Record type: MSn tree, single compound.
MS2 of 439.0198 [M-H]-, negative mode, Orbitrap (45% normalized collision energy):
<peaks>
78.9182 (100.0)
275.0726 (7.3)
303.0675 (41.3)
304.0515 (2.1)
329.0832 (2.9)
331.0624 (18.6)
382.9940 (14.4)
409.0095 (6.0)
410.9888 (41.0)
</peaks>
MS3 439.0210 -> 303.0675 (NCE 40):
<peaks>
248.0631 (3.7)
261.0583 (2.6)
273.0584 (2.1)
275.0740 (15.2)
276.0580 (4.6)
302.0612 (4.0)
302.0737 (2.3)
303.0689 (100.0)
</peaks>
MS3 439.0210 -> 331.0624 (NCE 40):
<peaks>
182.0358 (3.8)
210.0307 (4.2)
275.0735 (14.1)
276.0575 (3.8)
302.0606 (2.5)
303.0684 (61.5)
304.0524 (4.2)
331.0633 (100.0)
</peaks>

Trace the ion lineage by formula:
C20H13BrFN4O2- -(BrFH6O2)-> C20H7N4-
C20H13BrFN4O2- -(C2H5Br)-> C18H8FN4O2-
formula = C20H14BrFN4O2
smiles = Fc1ccc(-c2nc3cnc(Br)cn3c2Nc2ccc3c(c2)OCCO3)cc1
